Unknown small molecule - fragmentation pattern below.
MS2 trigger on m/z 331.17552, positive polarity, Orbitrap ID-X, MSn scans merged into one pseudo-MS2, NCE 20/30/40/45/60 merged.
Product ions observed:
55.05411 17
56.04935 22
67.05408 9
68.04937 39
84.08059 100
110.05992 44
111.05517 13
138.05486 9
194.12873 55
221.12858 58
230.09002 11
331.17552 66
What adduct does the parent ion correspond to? [M+H]+
Identify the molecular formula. C17H22N4O3
Enter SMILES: Cc1ccc(OCC2CCN(C(=O)Cc3c(C)noc3C)C2)nn1
